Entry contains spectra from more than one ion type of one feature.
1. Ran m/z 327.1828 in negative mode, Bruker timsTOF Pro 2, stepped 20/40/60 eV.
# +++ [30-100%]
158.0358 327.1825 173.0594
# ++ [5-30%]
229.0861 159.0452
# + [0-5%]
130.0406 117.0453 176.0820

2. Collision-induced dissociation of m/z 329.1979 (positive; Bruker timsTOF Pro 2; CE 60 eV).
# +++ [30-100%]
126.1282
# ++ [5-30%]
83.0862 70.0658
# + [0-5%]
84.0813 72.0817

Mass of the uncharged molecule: 328.1901 from 327.1828 as [M-H]-; 328.1906 from 329.1979 as [M+H]+.
1. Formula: C18H24N4O2
2. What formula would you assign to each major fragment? from the [M+H]+ precursor, 126.1282 C8H16N+; 84.0813 C5H10N+; 83.0862 C6H11+; 70.0658 C4H8N+
3. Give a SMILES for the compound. CC(=O)Nc1ccc(-c2noc(C(C)N3C(C)CCC3C)n2)cc1
4. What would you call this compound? N-(4-{5-[1-(2,5-dimethylpyrrolidin-1-yl)ethyl]-1,2,4-oxadiazol-3-yl}phenyl)acetamide
